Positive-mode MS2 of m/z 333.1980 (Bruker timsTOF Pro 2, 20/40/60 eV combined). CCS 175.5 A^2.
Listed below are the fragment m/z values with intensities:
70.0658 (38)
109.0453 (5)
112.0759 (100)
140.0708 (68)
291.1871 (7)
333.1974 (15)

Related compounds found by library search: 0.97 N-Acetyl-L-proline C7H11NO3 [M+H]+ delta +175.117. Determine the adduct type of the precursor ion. [M+H]+. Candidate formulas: C19H25FN2O2 (+2.2 ppm), C18H30ClFO2 (-3.3 ppm), C16H29FN2O2S (-8.0 ppm), C14H23F3N6 (-8.7 ppm), C17H24F4N2 (+9.5 ppm); 27 CHNOPSFCl formulas within 10 ppm. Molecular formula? C19H25FN2O2. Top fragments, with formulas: 140.0708 C7H10NO2+; 112.0759 C6H10NO+; 70.0658 C4H8N+. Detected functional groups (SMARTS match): amide, benzene ring, pyrrolidine, aryl fluoride. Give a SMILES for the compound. CC(=O)N1CCCC1C(=O)NCC1(c2ccc(F)cc2)CCCC1.
